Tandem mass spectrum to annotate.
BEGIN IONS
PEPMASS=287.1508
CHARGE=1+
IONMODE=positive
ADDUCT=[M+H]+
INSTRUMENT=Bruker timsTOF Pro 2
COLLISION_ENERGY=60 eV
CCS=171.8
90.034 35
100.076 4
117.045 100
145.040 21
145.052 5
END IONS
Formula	C15H18N4O2
Smiles	C1CN(C2CN(C(=O)c3ccc4[nH]cnc4c3)C2)CCO1
Name	5-[3-(morpholin-4-yl)azetidine-1-carbonyl]-1H-1,3-benzodiazole
